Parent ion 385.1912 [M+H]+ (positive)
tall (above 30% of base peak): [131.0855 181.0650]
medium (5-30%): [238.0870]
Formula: C25H24N2O2
Instrument: Orbitrap ID-X
Collision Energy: 30% (normalized)
